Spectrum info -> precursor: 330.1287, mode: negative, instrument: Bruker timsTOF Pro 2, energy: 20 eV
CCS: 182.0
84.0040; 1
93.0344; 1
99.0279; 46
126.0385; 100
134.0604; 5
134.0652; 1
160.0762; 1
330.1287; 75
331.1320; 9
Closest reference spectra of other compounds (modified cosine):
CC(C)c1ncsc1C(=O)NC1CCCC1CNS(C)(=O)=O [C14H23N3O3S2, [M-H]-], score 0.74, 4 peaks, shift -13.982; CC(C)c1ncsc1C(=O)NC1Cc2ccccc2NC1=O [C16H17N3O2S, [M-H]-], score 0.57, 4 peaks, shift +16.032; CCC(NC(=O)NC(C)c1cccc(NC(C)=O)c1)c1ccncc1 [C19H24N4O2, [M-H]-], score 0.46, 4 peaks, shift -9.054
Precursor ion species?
[M-H]-
What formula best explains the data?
C17H21N3O2S
What's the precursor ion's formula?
C17H20N3O2S-
Identify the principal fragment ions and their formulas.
134.0604 C8H8NO-; 126.0385 C6H8NS-
Structure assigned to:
2-{4-[4-(propan-2-yl)-1,3-thiazole-5-carbonyl]piperazin-1-yl}phenol
Compound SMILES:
CC(C)c1ncsc1C(=O)N1CCN(c2ccccc2O)CC1
